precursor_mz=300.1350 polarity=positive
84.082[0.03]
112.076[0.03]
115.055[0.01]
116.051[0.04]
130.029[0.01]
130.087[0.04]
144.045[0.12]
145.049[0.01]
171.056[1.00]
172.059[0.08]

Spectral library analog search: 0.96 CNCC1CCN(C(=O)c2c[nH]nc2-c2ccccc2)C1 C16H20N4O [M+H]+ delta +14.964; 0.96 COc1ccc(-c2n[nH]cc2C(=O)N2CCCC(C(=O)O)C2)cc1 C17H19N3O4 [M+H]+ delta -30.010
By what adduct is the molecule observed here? [M+H]+
Elemental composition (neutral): C16H17N3O3
Note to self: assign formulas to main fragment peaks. 171.056 C10H7N2O+, 130.087 C6H12NO2+, 112.076 C6H10NO+, 84.082 C5H10N+
SMILES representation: O=C(O)C1CCCN(C(=O)c2c[nH]nc2-c2ccccc2)C1
What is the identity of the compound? 1-(3-phenyl-1H-pyrazole-4-carbonyl)piperidine-3-carboxylic acid
Instrument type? Bruker timsTOF Pro 2
Energy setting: 40 eV
Collision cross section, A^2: 166.8
